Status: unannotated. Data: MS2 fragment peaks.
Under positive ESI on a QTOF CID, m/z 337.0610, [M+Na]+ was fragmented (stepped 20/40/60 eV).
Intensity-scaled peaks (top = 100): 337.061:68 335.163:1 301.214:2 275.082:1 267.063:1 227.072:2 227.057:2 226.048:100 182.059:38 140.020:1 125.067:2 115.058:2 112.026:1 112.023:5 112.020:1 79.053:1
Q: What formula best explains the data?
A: C16H14N2O3S
Q: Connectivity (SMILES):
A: O(C(=O)c1nc(C)oc1-c1ccccc1)C(C)c1nccs1
